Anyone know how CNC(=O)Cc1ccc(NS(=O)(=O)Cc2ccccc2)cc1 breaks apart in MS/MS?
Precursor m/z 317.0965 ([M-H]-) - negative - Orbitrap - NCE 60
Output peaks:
strong (>30%): 162.0788
medium (5-30%): 44.9976 161.0713 [C9H9N2O-]
